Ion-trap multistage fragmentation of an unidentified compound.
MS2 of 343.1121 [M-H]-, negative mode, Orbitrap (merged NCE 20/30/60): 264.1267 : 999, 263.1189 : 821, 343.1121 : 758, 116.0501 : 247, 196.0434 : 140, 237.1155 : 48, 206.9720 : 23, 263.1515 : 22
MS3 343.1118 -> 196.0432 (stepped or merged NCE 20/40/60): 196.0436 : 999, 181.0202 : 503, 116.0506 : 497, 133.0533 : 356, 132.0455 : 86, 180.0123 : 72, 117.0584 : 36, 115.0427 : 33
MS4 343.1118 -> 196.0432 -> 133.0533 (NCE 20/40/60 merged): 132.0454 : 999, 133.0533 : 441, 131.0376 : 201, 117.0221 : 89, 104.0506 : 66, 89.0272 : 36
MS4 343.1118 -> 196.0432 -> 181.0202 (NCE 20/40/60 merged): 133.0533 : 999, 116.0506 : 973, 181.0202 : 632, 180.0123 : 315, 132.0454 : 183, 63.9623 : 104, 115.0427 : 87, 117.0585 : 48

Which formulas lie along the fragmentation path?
C18H19N2O3S- -(C9H9NO)-> C9H10NO2S- -(CH3OS)-> C8H7NO-
C18H19N2O3S- -(C9H9NO)-> C9H10NO2S- -(CH3)-> C8H7NO2S-
formula	C18H20N2O3S
smiles	CCc1ccc(NC(=O)c2ccc3c(c2)CCN3S(C)(=O)=O)cc1
name	N-(4-ethylphenyl)-1-(methylsulfonyl)-5-indolinecarboxamide
